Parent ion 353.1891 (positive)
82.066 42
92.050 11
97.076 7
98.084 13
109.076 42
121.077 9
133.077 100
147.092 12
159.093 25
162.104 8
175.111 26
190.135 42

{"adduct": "[M+H]+", "neutral_mass": "352.1812", "formula": "C19H21FN6", "precursor_ion": "C19H22FN6+", "fragments": "190.135 C11H16N3+, 159.093 C10H11N2+, 147.092 C9H11N2+, 133.077 C8H9N2+, 109.076 C6H9N2+, 98.084 C5H10N2+, 92.050 C6H6N+, 82.066 C5H8N+", "smiles": "CN1CCN(c2ncccc2CNc2ncnc3c(F)cccc23)CC1", "instrument": "Bruker timsTOF Pro 2", "collision_energy": "40 eV", "ccs": "179.5"}
